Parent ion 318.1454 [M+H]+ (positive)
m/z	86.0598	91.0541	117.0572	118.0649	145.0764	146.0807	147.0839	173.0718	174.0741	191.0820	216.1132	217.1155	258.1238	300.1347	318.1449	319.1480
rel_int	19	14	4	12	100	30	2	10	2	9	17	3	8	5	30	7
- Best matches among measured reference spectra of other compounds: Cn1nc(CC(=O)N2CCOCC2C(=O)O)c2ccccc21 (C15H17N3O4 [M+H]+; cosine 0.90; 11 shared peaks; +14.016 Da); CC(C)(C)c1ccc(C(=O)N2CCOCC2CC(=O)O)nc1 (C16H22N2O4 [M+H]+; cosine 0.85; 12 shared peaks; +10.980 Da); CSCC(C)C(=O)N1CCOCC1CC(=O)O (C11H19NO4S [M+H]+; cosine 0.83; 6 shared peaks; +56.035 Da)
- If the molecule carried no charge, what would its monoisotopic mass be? 317.1376
- Empirical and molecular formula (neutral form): C16H19N3O4
- What's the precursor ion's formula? C16H20N3O4+
- Fragment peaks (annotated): 300.1347 C16H18N3O3+; 258.1238 C14H16N3O2+; 216.1132 C12H14N3O+; 173.0718 C10H9N2O+; 145.0764 C9H9N2+; 86.0598 C4H8NO+
- Candidate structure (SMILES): Cn1nc(CC(=O)N2CCOCC2CC(=O)O)c2ccccc21
- Instrument: Bruker timsTOF Pro 2
- CE: stepped 20/40/60 eV
- CCS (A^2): 173.7
